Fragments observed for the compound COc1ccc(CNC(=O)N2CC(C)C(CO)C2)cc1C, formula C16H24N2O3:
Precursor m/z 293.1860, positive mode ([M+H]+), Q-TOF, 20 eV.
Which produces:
strong, > 30 %: m/z 142.087 [C7H12NO2+] 135.081 [C9H11O+]
medium, 5–30 %: m/z 293.186 [C16H25N2O3+] 171.113 [C8H15N2O2+]
weak, ≤ 5 %: m/z 116.107 [C6H14NO+]
